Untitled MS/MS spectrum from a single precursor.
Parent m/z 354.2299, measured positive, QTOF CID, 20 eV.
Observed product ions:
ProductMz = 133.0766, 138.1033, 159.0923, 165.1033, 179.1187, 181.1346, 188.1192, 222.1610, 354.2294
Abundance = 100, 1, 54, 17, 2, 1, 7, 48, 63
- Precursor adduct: [M+H]+
- Write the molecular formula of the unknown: C20H27N5O
- Any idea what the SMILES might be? CC(NCC1CCCOC1c1ccnn1C)c1nc2ccccc2n1C
